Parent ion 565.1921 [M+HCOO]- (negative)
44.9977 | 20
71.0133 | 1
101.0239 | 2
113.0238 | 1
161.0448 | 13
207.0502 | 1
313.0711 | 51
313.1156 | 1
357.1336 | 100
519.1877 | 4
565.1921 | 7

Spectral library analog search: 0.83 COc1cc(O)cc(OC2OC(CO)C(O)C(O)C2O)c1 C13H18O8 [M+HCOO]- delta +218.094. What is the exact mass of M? 520.1945. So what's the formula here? C26H32O11. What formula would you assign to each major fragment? 519.1877 C26H31O11-; 357.1336 C20H21O6-; 161.0448 C6H9O5-; 44.9977 CHO2-. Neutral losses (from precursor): CH2O2 (formic acid from the adduct) to 519.1877. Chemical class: Lignans, neolignans and related compounds > Lignan glycosides. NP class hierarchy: Shikimates and Phenylpropanoids / Lignans / Furofuranoid lignans. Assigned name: Epipinoresinol-4'-O-|A-D-glucoside. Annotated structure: O(C)c1cc(C2OCC3C(c4ccc(O)c(OC)c4)OCC23)ccc1OC1OC(CO)C(O)C(O)C1O. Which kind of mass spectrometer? Orbitrap ID-X. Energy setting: 15% (normalized).
